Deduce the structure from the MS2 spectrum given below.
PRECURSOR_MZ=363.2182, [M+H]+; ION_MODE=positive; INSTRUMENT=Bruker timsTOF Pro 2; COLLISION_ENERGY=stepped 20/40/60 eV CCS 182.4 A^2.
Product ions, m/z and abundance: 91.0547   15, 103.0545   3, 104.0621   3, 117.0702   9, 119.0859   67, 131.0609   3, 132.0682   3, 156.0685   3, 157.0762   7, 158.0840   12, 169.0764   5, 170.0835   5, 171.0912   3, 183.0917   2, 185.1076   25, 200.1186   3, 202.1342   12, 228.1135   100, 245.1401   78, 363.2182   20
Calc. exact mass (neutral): 362.2107
Precursor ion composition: C22H27N4O+
Interpreted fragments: 245.1401 C13H17N4O+, 228.1135 C13H14N3O+, 202.1342 C12H16N3+, 185.1076 C12H13N2+, 158.0840 C10H10N2+, 119.0859 C9H11+, 117.0702 C9H9+, 91.0547 C7H7+
What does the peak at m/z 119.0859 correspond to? C9H11+
The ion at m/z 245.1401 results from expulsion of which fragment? C9H10
Diagnostic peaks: 91.0547 = benzyl/tropylium
Determine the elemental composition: C22H26N4O
RDBE: 12
Present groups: urea; benzene ring; piperidine; imidazole
Which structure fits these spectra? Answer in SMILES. c1cccc(C)c1C(C)NC(=O)N1CCC(c2nc3ccccc3[nH]2)CC1
Substance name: 4-(1H-1,3-benzodiazol-2-yl)-N-[1-(2-methylphenyl)ethyl]piperidine-1-carboxamide
